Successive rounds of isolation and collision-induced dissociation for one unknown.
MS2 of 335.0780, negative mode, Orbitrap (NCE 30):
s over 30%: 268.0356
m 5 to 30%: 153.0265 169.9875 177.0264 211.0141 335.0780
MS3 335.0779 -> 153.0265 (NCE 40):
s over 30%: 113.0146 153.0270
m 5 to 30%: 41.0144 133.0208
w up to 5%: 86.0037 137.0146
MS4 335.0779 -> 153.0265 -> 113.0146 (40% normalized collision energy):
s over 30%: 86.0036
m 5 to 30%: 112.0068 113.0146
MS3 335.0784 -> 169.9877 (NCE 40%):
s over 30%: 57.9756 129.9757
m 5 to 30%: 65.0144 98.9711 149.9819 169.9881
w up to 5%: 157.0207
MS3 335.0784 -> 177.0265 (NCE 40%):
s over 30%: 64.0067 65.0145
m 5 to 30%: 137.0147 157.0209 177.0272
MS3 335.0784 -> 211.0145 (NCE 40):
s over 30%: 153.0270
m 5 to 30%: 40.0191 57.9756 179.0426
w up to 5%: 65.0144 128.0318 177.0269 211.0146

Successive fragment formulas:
C15H13F2N4OS- -(C6H8N2O)-> C9H5F2N2S-
1. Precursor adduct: [M-H]-
2. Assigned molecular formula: C15H14F2N4OS
3. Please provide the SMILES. CC(C#N)CN(C)C(=O)c1csc(Nc2cc(F)cc(F)c2)n1
